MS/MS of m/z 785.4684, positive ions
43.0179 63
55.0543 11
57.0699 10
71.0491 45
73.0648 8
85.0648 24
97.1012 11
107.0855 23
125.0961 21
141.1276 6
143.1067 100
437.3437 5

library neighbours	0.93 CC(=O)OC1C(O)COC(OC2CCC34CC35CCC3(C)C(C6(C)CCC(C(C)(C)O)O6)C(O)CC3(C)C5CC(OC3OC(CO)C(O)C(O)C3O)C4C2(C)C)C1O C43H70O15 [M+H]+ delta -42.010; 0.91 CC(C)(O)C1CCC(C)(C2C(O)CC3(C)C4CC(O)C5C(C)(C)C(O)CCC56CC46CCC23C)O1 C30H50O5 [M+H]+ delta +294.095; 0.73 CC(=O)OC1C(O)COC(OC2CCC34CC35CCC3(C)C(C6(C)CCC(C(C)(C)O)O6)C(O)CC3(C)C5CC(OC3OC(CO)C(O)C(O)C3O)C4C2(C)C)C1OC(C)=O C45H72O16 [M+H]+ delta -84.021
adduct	[M+H]+
neutral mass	784.4609
formula	C41H68O14
class	Steroids and steroid derivatives / Steroidal glycosides
smiles	CC(C)(O)C1CCC(C)(C2C(O)CC3(C)C4CC(O)C5C(C)(C)C(OC6OCC(O)C(O)C6OC6OC(CO)C(O)C(O)C6O)CCC56CC46CCC23C)O1
name	Astragaloside III
instrument	Orbitrap ID-X, MSn scans merged into one pseudo-MS2
collision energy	merged NCE 15/20/40/60
